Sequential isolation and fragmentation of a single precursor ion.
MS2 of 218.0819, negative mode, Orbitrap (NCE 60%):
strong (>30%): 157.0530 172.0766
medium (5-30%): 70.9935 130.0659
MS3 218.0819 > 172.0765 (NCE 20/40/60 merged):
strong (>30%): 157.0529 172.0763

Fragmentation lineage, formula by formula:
C12H12NO3- -(CH2O2)-> C11H10NO-
adduct: [M-H]-
formula: C12H13NO3
smiles: CN1C(=O)CC(C)(C(=O)O)c2ccccc21
